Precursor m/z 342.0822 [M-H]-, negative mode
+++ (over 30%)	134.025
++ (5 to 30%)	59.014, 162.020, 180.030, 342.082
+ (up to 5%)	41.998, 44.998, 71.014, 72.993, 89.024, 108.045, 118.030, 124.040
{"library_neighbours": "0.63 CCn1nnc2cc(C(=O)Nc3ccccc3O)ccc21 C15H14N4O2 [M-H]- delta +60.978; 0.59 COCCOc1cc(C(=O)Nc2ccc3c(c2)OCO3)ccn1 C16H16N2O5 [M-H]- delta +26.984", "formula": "C14H17NO9", "neutral_losses": "C6H12O6 (a hexose) to 162.020", "diagnostic_ions": "59.014 = acetate or sugar cross-ring ion, 41.998 = cyanate", "class": "Carbohydrates and carbohydrate conjugates", "smiles": "O=C1C(OC2OC(CO)C(O)C(O)C2O)Oc2ccccc2N1O", "name": "DIBOA beta-D-glucoside", "instrument": "Orbitrap ID-X", "collision_energy": "merged NCE 15/20/60"}
